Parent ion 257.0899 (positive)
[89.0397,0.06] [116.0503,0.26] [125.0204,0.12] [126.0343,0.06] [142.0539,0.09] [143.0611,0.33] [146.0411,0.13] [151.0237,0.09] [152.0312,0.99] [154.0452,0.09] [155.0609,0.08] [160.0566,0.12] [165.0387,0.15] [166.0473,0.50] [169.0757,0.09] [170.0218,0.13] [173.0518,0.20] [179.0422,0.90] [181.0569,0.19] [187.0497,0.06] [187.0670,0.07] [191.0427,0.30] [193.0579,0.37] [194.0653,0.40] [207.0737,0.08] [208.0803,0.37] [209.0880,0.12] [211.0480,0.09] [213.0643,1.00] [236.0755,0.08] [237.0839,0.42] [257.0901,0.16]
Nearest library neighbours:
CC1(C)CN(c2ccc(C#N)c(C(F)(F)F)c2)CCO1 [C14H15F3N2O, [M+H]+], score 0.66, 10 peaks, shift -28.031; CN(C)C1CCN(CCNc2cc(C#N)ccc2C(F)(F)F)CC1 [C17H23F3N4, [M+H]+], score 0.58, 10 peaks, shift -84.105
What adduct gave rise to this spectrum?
[M+H]+
Write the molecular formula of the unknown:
C12H11F3N2O
2D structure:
N#Cc1ccc(N2CCOCC2)cc1C(F)(F)F
MS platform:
Bruker timsTOF Pro 2
CE:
40 eV
Collision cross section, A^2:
155.8
